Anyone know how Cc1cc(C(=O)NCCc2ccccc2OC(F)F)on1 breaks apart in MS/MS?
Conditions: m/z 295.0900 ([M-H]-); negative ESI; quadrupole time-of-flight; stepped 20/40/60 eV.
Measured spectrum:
ABUNDANT [>30%]: 245.0932 [C13H13N2O3-]
LESS ABUNDANT [5-30%]: 107.0501 [C7H7O-]	119.0503 [C8H7O-]	295.0895 [C14H13F2N2O3-]
LOW ABUNDANCE [<5%]: 125.0360 [C5H5N2O2-]	131.0373	144.0462	160.0765	170.0618	227.0828 [C13H11N2O2-]
